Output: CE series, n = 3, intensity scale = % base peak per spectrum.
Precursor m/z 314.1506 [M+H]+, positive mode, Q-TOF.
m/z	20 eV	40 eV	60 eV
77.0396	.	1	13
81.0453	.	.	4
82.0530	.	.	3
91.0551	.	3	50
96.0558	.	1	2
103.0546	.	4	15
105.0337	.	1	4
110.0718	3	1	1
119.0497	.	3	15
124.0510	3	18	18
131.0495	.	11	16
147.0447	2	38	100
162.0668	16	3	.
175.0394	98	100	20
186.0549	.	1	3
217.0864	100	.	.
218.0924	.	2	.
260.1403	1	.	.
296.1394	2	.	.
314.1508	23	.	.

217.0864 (C13H13O3+) rules the low-energy spectrum, and 147.0447 (C9H7O2+) rules the high-energy one.
Question: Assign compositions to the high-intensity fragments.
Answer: 217.0864 C13H13O3+; 175.0394 C10H7O3+; 162.0668 C8H8N3O+; 147.0447 C9H7O2+; 131.0495 C9H7O+; 124.0510 C5H6N3O+; 119.0497 C8H7O+; 103.0546 C8H7+
Question: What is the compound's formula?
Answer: C17H19N3O3
Question: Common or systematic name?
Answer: N-(1-methyl-1H-pyrazol-4-yl)-7-propoxy-2H-chromene-3-carboxamide
Question: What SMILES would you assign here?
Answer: CCCOc1ccc2c(c1)OCC(C(=O)Nc1cnn(C)c1)=C2
